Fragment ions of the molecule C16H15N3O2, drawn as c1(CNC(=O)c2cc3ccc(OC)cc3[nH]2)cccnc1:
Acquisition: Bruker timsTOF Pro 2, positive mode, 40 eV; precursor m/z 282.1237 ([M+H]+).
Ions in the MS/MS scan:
174.056 100 C10H8NO2+
135.056 69 C7H7N2O+
146.061 68 C9H8NO+
109.077 59 C6H9N2+
119.050 56
92.050 45 C6H6N+
93.058 26 C6H7N+
133.053 19 C8H7NO+
